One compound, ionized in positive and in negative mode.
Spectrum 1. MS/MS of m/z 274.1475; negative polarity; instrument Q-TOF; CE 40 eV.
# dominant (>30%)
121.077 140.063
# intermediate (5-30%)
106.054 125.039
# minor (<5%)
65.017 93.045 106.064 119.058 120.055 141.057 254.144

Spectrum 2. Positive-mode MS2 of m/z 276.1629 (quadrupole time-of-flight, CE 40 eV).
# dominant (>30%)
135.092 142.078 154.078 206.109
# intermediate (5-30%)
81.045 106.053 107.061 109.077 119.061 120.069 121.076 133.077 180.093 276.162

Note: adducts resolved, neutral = 275.1548 from 274.1475 as [M-H]-; 275.1556 from 276.1629 as [M+H]+.
- Formula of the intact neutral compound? C14H18FN5
- Exercise: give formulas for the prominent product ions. from the [M-H]- precursor, 140.063 C6H7FN3-, 121.077 C7H9N2-
- Structure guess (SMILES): CCc1ncnc(N2CCC(c3ncc[nH]3)CC2)c1F
